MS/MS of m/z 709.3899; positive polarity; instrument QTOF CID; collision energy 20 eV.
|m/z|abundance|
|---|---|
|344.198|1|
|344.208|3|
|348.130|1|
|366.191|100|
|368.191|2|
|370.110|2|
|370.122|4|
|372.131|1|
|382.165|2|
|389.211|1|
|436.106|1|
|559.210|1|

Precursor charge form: [2M+Na]+
Assigned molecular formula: C18H25N5O2
Identify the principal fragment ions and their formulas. 366.191 C18H25N5NaO2+
